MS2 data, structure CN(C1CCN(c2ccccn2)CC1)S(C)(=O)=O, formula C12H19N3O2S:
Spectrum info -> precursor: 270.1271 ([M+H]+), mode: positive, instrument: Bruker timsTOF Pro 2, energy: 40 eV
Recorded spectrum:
strong: 107.0612 [C6H7N2+] | medium: 78.0340 [C5H4N+]; 133.0766 [C8H9N2+]; 145.0773 [C9H9N2+]; 159.0924 [C10H11N2+]; 161.1080 [C10H13N2+] | weak: 82.0653 [C5H8N+]; 119.0613 [C7H7N2+]; 132.0688 [C8H8N2+]; 144.0818 [C10H10N+]; 146.0837 [C9H10N2+]
CCS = 154.7
